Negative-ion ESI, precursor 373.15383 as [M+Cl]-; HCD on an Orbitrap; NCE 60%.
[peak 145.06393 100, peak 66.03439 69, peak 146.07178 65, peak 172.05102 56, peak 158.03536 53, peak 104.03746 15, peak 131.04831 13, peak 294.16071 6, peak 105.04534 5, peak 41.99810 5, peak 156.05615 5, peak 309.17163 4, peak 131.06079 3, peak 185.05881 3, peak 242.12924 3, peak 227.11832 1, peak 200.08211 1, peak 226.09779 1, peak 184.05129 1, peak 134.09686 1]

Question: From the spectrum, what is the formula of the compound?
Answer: C18H22N6O
Question: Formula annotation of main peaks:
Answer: 105.04534 C6H5N2-; 104.03746 C6H4N2-; 66.03439 C4H4N-; 41.99810 CNO-
Question: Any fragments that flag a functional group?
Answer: 41.99810 = cyanate
Question: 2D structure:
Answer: Cc1nnnn1-c1cccc(NC(=O)C(CC(C)C)n2cccc2)c1
